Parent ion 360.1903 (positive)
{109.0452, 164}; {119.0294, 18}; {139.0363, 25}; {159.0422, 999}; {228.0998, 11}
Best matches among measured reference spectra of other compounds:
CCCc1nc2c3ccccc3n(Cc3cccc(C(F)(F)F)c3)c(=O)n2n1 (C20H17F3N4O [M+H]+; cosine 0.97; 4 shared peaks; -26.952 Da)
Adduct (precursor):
[M+H]+
Formula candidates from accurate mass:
C12H30N3O7P (+2.5 ppm), C17H24F3N3O2 (+2.7 ppm), C14H28F3N3O2S (-6.7 ppm), C20H21N7 (-7.9 ppm), C18H30ClNO4 (-9.2 ppm); 48 CHNOPSFCl formulas within 10 ppm
Formula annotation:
C17H24F3N3O2
Annotated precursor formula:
C17H25F3N3O2+
Annotate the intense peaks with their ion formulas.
159.0422 C8H6F3+; 109.0452 C7H6F+
Which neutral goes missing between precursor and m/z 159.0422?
C9H19N3O2
Best-matching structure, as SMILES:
CCC(CO)NC(=O)NC1CCN(Cc2ccc(C(F)(F)F)cc2)C1
Instrument:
Bruker timsTOF Pro 2
CE:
60 eV
Collision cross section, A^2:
185.6
